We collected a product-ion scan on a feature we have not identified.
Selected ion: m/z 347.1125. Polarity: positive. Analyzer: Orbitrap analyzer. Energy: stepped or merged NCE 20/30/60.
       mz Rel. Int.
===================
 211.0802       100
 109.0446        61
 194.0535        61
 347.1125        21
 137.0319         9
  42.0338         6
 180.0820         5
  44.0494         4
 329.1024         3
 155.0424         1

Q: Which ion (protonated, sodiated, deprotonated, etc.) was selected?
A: [M+H]+
Q: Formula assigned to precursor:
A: C14H15F4N4O2+
Q: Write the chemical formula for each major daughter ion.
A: 211.0802 C6H10F3N4O+; 194.0535 C6H7F3N3O+; 109.0446 C7H6F+
Q: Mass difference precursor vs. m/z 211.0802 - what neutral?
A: C8H5FO
Q: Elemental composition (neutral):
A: C14H14F4N4O2
Q: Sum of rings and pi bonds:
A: 8
Q: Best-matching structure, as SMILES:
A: Cn1c(C(F)(F)F)nn(CCNC(=O)Cc2ccc(F)cc2)c1=O
